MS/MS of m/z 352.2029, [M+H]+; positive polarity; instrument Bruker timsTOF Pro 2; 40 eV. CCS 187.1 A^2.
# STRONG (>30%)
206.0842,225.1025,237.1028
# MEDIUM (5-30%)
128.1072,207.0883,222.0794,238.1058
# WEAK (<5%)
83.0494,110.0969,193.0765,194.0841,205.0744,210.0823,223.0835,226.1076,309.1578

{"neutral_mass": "351.1947", "precursor_ion": "C21H26N3O2+", "fragments": "237.1028 C15H13N2O+; 225.1025 C14H13N2O+; 206.0842 C14H10N2+", "formula": "C21H25N3O2", "rdbe": "11", "groups": "alcohol; methoxy; tertiary amine; benzene ring; imidazole", "name": "{1-[({[1-(4-methoxyphenyl)-1H-1,3-benzodiazol-2-yl]methyl}(methyl)amino)methyl]cyclopropyl}methanol", "smiles": "COc1ccc(-n2c(CN(C)CC3(CO)CC3)nc3ccccc32)cc1"}
